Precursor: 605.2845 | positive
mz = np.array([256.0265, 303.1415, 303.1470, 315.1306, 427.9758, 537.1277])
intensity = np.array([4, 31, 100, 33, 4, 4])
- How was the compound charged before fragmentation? [2M+H]+
- Identify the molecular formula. C15H18N4O3
- Can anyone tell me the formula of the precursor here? C30H37N8O6+
- Key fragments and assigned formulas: 303.1470 C15H19N4O3+
- Instrument: Bruker timsTOF Pro 2
- CE: 20 eV
- CCS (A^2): 223.6
